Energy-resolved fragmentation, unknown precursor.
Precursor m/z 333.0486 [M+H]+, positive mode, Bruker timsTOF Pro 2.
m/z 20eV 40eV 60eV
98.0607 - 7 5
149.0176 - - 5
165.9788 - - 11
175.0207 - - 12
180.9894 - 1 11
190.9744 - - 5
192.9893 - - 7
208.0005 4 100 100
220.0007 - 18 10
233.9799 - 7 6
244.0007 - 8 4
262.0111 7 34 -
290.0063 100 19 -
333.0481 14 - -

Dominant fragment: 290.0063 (C12H8N3O2S2+) at low energy, 208.0005 (C8H6N3S2+) at high energy.
Base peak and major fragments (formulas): 290.0063 C12H8N3O2S2+, 262.0111 C11H8N3OS2+, 220.0007 C9H6N3S2+, 208.0005 C8H6N3S2+
What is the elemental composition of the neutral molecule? C14H12N4O2S2
2D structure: CN1CC(C(=O)Nc2nc3ccc4scnc4c3s2)CC1=O
